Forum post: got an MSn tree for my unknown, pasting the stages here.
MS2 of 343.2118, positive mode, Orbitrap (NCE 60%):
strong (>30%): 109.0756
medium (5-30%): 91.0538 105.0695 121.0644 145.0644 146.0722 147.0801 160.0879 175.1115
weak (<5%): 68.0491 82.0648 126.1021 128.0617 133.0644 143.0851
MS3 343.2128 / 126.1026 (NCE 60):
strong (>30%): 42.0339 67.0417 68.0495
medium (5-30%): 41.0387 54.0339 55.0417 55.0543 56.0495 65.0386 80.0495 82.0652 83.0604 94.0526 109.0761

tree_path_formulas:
C19H27N4O2+, minus C13H15NO2 gives C6H12N3+
Precursor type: [M+H]+. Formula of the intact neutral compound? C19H26N4O2. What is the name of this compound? 1-{1-methoxy-6,7,8,9-tetrahydro-5H-benzo[7]annulen-6-yl}-3-[2-(1-methyl-1H-pyrazol-4-yl)ethyl]urea. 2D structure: COc1cccc2c1CCCC(NC(=O)NCCc1cnn(C)c1)C2.
